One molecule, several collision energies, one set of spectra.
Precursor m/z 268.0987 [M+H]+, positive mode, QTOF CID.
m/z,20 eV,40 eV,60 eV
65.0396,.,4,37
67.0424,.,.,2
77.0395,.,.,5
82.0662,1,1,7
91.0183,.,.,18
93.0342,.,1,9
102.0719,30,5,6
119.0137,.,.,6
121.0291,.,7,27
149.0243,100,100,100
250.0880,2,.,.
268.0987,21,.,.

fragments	102.0719 C5H9FN+, 91.0183 C6H3O+
formula	C13H14FNO4
smiles	O=C(c1cccc2c1OCO2)N1CC(F)CC1CO
